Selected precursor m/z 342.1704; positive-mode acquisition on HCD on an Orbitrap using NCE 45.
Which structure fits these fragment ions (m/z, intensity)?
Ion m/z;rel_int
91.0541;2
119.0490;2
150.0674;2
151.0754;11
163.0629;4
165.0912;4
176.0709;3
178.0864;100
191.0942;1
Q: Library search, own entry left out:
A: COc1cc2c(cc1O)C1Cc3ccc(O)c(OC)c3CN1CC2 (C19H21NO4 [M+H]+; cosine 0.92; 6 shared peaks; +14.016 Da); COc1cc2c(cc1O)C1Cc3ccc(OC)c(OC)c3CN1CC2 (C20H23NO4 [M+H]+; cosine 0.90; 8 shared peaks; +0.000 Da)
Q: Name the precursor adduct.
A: [M+H]+
Q: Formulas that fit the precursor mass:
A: C12H25ClFN5O3 (+0.4 ppm), C20H23NO4 (+1.2 ppm), C12H27N3O6S (+3.1 ppm), C18H28FNS2 (-4.7 ppm); 17 CHNOPSFCl formulas within 5 ppm
Q: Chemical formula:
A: C20H23NO4
Q: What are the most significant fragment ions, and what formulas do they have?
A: 178.0864 C10H12NO2+, 163.0629 C9H9NO2+, 151.0754 C9H11O2+
Q: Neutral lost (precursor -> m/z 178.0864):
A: C10H12O2
Q: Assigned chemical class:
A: Protoberberine alkaloids and derivatives
Q: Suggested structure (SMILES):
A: COc1cc2c(cc1O)CCN1Cc3c(ccc(OC)c3OC)CC21
Q: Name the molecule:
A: (+)-Corypalmine
Q: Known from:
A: Annona leptopetala, Guatteria friesiana, Corydalis turtschaninovii and 11 more
